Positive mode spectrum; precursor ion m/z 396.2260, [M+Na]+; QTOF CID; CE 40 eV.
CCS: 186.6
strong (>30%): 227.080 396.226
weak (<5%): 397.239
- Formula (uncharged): C21H31N3O3
- Proposed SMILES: N(CCc1cccc(C(=O)NC)c1)C(=O)N1CCCC(C2CCCCO2)C1
